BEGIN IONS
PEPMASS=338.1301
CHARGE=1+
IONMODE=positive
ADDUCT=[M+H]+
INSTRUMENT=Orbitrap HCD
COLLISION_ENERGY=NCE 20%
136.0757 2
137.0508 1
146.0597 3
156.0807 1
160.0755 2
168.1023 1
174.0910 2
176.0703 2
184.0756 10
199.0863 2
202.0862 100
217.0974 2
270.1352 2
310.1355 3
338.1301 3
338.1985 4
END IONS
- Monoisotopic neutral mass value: 337.1227
- what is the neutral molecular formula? C19H16FN3O2
- Formula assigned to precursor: C19H17FN3O2+
- Which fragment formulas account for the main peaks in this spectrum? 184.0756 C12H10NO+, 146.0597 C9H8NO+
- Structure, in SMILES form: O=C1Cc2cc(CCCc3nc(-c4ccc(F)cc4)no3)ccc2N1
